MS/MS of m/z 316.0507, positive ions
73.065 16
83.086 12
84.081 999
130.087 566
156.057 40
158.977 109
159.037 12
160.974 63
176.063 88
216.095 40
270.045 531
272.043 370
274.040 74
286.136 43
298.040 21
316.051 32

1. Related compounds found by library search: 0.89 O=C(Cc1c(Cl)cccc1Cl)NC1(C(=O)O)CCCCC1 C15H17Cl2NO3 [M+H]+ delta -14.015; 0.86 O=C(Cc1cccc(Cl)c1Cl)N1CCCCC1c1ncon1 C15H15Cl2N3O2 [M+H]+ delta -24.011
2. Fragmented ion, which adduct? [M+H]+
3. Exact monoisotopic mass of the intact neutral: 315.0429
4. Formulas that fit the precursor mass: C14H15Cl2NO3 (+1.7 ppm), C9H8F2N7O2P (-3.5 ppm), C12H12Cl2FN5 (-6.2 ppm), C8H13ClF2N5O2P (-9.3 ppm); 70 CHNOPSFCl formulas within 10 ppm
5. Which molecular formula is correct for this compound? C14H15Cl2NO3
6. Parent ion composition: C14H16Cl2NO3+
7. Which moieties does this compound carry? carboxylic acid, amide, benzene ring, aryl chloride
8. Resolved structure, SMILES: O=C(Cc1ccc(Cl)c(Cl)c1)NC1(C(=O)O)CCCC1
9. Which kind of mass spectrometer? Bruker timsTOF Pro 2
10. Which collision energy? 20 eV
11. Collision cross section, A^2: 165.8
